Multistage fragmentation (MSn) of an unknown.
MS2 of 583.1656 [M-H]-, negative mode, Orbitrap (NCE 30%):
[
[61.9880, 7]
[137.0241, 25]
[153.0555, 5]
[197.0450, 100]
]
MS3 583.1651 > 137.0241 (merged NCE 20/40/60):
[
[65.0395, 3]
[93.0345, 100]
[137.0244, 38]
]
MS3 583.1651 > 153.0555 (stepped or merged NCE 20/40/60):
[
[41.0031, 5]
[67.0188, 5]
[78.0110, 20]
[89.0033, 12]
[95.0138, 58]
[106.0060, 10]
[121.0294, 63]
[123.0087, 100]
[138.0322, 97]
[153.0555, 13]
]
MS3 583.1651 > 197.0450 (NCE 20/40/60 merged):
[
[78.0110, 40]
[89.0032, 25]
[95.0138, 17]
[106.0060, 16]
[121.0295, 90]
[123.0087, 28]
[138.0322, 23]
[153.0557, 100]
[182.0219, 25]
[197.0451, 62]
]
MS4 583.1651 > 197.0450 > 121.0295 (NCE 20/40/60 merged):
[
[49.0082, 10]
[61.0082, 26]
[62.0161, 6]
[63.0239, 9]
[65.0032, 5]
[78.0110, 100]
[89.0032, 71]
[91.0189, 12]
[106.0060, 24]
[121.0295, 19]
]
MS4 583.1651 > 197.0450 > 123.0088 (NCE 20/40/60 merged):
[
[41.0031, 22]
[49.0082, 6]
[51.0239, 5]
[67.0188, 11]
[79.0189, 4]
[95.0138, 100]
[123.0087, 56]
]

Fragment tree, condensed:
C26H31O15- -(C19H26O12)-> C7H5O3-
C26H31O15- -(C18H22O12)-> C8H9O3-
C26H31O15- -(C17H22O10)-> C9H9O5- -(C2H4O3)-> C7H5O2-
C26H31O15- -(C17H22O10)-> C9H9O5- -(C3H6O2)-> C6H3O3-
formula	C26H32O15
class	Hydrolyzable tannins
name	Seguinoside F
smiles	C1(CO)OC(Oc2ccc(O)cc2)C(OC2OCC(O)(COC(=O)c3cc(OC)c(O)c(OC)c3)C2O)C(O)C1O
